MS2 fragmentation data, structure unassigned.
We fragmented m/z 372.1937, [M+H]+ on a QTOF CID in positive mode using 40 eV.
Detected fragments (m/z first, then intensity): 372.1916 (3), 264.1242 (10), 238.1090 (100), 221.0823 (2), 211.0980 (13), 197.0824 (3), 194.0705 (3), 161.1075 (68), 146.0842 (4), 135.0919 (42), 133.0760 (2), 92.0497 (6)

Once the [M+H]+ adduct is accounted for, M = 372.1937 - 1.0073 = 371.1864 Da.
Filtering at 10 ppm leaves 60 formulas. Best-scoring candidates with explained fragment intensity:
C18H22FN7O -1.5 ppm, 99%
C21H21N7 +1.6 ppm, 99%
C17H26FN3O5 +2.1 ppm, 99%
C13H25N9O2S +3.3 ppm, 53%
C20H26ClN5 -3.4 ppm, 94%
Parsimony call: C21H21N7 (+1.6 ppm, RDBE 15) beats C18H22FN7O, which covers the fragments equally but needs more heteroatom kinds.
Key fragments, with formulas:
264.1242 C15H14N5+, loss of C6H8N2
238.1090 C13H12N5+, loss of C8H10N2
161.1075 C10H13N2+, loss of C11H9N5
146.0842 C9H10N2+, loss of C12H12N5
135.0919 C8H11N2+, loss of C13H11N5
92.0497 C6H6N+, loss of C15H16N6
Cleavage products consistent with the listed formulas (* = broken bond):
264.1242 *CCN(CC*)c1ncnc2c1cnn2-c1ccccc1
161.1075 *CCN(CC*)c1cc(C)ccn1
92.0497 *c1cc(C)ccn1
Conclusion: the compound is Cc1ccnc(N2CCN(c3ncnc4c3cnn4-c3ccccc3)CC2)c1, formula C21H21N7.
